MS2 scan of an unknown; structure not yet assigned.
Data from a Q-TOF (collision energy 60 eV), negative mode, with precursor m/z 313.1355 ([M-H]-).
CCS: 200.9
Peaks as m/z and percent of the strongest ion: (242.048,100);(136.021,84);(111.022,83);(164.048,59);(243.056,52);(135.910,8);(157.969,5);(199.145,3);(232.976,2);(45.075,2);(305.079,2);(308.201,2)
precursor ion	C18H18FN2O2-
fragments	136.021 C7H3FNO-
formula	C18H19FN2O2
name	N-(7-fluoro-2,2-dimethyl-3,4-dihydro-2H-1-benzopyran-4-yl)-5-methylpyridine-3-carboxamide
smiles	Cc1cncc(C(=O)NC2CC(C)(C)Oc3cc(F)ccc32)c1
